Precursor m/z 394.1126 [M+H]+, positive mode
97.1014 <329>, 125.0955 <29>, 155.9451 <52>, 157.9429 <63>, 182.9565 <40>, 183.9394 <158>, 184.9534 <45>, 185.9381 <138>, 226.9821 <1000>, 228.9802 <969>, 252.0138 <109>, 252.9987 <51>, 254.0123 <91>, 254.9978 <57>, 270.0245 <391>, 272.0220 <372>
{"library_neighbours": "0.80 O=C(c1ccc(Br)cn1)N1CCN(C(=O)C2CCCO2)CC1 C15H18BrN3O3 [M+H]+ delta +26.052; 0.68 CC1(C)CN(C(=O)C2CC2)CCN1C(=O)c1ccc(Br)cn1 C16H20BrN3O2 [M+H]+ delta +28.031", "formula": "C18H24BrN3O2", "precursor_ion": "C18H25BrN3O2+", "fragments": "270.0245 C10H13BrN3O+, 226.9821 C8H8BrN2O+, 97.1014 C7H13+", "rdbe": "8", "name": "1-[4-(5-bromopyridine-2-carbonyl)piperazin-1-yl]-2-cyclohexylethan-1-one", "smiles": "O=C(CC1CCCCC1)N1CCN(C(=O)c2ccc(Br)cn2)CC1", "instrument": "Bruker timsTOF Pro 2", "collision_energy": "40 eV", "ccs": "186.2"}
